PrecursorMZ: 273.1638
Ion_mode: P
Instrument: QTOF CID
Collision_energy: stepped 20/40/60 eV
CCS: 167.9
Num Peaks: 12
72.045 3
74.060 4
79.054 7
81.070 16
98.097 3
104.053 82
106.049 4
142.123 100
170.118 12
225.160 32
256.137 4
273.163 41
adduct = [M+H]+
neutral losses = CH4S (methanethiol) to 225.160
formula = C13H24N2O2S
smiles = C1CCCC12CN(C(=O)C(N)CCSC)CCO2
